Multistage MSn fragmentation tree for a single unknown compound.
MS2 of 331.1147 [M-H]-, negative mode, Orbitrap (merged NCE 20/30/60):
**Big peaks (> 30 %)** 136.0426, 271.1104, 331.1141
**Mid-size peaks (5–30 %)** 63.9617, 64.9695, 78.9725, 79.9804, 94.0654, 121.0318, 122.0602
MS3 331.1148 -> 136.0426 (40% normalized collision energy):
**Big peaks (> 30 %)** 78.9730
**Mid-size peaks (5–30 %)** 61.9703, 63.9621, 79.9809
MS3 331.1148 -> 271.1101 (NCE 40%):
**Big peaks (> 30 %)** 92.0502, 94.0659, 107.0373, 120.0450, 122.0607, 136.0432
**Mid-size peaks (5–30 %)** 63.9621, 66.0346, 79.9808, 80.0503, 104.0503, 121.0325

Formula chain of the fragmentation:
C14H23N2O3S2- -(C2H4S)-> C12H19N2O3S-
- Write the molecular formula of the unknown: C14H24N2O3S2
- Assigned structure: CC(C)CS(=O)(=O)NCC(c1ccoc1)N1CCSCC1
